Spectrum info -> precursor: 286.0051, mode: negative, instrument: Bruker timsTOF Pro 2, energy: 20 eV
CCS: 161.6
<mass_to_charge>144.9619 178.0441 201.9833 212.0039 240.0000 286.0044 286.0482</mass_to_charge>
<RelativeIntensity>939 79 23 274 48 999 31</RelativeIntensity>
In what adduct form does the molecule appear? [M-H]-
Neutral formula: C12H11Cl2NO3
Report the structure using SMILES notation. O=C(O)CN(C(=O)c1cccc(Cl)c1Cl)C1CC1
